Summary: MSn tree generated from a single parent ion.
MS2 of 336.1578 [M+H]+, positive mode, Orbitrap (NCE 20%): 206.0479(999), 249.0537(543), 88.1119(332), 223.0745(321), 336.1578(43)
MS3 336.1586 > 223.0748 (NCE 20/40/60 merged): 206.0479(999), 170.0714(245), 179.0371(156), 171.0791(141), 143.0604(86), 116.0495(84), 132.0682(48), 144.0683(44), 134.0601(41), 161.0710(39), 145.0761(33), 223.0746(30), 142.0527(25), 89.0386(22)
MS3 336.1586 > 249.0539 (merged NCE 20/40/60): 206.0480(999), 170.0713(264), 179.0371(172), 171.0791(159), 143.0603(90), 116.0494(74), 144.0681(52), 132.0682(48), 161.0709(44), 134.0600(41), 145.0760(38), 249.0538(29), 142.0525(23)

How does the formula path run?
C16H23ClN5O+ -(C6H11NO)-> C10H12ClN4+
C16H23ClN5O+ -(C5H13N)-> C11H10ClN4O+
1. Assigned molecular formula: C16H22ClN5O
2. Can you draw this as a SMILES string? Cc1ccc(CNC(=O)NCC(C)(C)C)c(-n2cc(Cl)cn2)n1
